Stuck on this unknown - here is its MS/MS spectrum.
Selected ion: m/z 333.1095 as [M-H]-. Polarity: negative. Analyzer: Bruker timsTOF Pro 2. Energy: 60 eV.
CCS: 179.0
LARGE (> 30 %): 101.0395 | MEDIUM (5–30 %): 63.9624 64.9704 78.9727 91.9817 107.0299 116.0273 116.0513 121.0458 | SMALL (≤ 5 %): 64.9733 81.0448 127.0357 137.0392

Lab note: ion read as [M-H]-, so M = 333.1095 + 1.0073 = 334.1168 Da.
My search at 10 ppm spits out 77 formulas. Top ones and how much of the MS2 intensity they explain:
C15H24FO3PS 0.0 ppm, 91%
C16H24ClFO2S -0.5 ppm, 85%
C14H20F2N2O3S +1.5 ppm, 100%
Under C14H20F2N2O3S, m/z 81.0448 reads as C4H5N2-; under C15H24FO3PS it has no valid formula.
Going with C14H20F2N2O3S here - most fragments fit it, +1.5 ppm off, RDBE 5.
MS2 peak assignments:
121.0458 C8H6F-, loss of C6H13FN2O3S
107.0299 C7H4F-, loss of C7H15FN2O3S
101.0395 C8H5-, loss of C6H14F2N2O3S
91.9817 CH2NO2S-, loss of C13H17F2NO
78.9727 HNO2S-, loss of C14H18F2NO
64.9704 HO2S-, loss of C14H18F2N2O
63.9624 O2S-, loss of C14H19F2N2O
Observed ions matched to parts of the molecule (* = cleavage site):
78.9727 *NS(*)(=O)=O
Output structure C(F)(F)c1ccc(CS(=O)(=O)NCC2CN(C)CCO2)cc1, formula C14H20F2N2O3S.
